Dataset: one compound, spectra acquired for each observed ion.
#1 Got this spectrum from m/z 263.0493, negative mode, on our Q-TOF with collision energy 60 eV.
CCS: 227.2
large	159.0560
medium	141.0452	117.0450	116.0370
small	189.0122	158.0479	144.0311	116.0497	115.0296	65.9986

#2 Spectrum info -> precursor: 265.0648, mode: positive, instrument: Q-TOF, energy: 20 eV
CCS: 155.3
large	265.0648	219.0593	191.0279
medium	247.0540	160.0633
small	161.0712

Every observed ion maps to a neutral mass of 264.0566 from 263.0493 as [M-H]-; 264.0575 from 265.0648 as [M+H]+.
{"formula": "C12H12N2O3S", "fragments": "from the [M-H]- precursor, 189.0122 C9H5N2OS-; 159.0560 C9H7N2O-; 158.0479 C9H6N2O-; 141.0452 C9H5N2-; 117.0450 C7H5N2-", "smiles": "CC(SCc1nc2ccccc2c(=O)[nH]1)C(=O)O"}
